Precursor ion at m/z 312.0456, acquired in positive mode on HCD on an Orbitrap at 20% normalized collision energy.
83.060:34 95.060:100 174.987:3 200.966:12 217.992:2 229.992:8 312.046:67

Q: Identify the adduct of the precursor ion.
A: [M+H]+
Q: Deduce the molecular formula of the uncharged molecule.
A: C11H14BrN5O
Q: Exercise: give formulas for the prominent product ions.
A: 229.992 C7H9BrN3O+, 200.966 C6H6BrN2O+, 174.987 C5H8BrN2+, 95.060 C5H7N2+, 83.060 C4H7N2+
Q: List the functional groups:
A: amide; pyrazole; aryl bromide
Q: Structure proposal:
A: Cc1nn(C)c(C(=O)NCc2cnn(C)c2)c1Br
